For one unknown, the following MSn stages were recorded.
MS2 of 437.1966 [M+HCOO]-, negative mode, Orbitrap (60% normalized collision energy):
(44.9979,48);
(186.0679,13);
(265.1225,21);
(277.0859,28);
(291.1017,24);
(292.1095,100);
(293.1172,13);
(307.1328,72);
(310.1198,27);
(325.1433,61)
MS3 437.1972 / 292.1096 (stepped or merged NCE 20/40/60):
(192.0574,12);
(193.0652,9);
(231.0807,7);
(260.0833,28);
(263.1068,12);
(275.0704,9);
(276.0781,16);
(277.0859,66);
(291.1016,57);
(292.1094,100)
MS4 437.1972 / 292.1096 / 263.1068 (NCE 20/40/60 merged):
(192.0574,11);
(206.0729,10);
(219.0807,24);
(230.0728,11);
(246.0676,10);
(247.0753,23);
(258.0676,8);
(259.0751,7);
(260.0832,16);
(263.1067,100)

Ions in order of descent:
C23H30FO7-, minus C4H14FO4 gives C19H16O3-, minus CHO gives C18H15O2-
Molecular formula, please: C22H29FO5
SMILES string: CC1CC2C3CCC4=CC(=O)C=CC4(C)C3(F)C(O)CC2(C)C1(O)C(=O)CO
